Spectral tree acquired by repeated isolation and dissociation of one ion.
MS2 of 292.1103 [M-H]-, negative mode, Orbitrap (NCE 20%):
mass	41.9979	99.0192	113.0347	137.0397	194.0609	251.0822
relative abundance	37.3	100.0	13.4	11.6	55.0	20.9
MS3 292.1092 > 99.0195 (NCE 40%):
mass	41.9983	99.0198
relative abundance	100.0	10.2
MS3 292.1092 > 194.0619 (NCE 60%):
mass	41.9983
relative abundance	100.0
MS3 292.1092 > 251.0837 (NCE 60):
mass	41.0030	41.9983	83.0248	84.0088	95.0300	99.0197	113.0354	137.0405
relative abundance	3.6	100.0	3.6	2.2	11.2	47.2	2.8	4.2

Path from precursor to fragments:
C14H15FN3O3- -(C4H6N2O)-> C10H9FNO2-
C14H15FN3O3- -(C2H3N)-> C12H12FN2O3-
Question: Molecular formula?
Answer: C14H16FN3O3
Question: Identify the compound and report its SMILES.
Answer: Cc1nocc1NC(=O)NCC(C)(O)c1ccc(F)cc1
